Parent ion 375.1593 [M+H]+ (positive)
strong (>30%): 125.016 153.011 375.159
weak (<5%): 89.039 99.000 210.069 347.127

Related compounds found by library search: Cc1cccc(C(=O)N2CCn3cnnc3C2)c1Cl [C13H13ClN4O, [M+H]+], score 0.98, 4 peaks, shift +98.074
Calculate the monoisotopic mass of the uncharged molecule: 374.1510
Formulas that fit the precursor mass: C12H23ClN10S (+1.0 ppm), C17H19F5N4 (-2.6 ppm), C19H23ClN4O2 (+2.9 ppm), C14H21ClF2N8 (-6.8 ppm), C12H28FN4O4PS (-8.7 ppm); 99 CHNOPSFCl formulas within 10 ppm
What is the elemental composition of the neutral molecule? C19H23ClN4O2
Double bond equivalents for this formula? 10
Resolved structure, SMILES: CCOc1ccnc(N2CCCN(C(=O)c3ccc(C)c(Cl)c3)CC2)n1
Instrument: Bruker timsTOF Pro 2
Energy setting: stepped 20/40/60 eV
Collision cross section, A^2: 183.7
